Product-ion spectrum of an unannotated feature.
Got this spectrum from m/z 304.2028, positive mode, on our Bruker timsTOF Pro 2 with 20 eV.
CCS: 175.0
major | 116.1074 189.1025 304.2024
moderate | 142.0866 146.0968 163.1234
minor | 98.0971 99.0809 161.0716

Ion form [M+H]+; neutral M computed as 304.2028 - 1.0073 = 303.1955.
Mass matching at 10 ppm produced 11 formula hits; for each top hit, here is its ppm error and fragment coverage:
C14H26FN3O3 -1.0 ppm, 49%
C15H30NO3P -2.7 ppm, 49%
C17H25N3O2 +2.8 ppm, 100%
C16H30ClNO2 -3.2 ppm, 49%
C10H22FN9O +7.9 ppm, 93%
Of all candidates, C17H25N3O2 explains the product ions best (+2.8 ppm, RDBE 7).
Major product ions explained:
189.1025 C11H13N2O+, loss of C6H13NO
163.1234 C10H15N2+, loss of C7H11NO2
146.0968 C10H12N+, loss of C7H14N2O2
142.0866 C7H12NO2+, loss of C10H14N2
116.1074 C6H14NO+, loss of C11H12N2O
Substructure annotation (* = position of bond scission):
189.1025 *C(=O)NC1CCN(c2ccccc2)C1
163.1234 *NC1CCN(c2ccccc2)C1
146.0968 *C1CCN(c2ccccc2)C1
142.0866 *C(=O)N1CCC(C)C1CO
Verdict: 2-(hydroxymethyl)-3-methyl-N-(1-phenylpyrrolidin-3-yl)pyrrolidine-1-carboxamide, formula C17H25N3O2, SMILES CC1CCN(C(=O)NC2CCN(c3ccccc3)C2)C1CO.
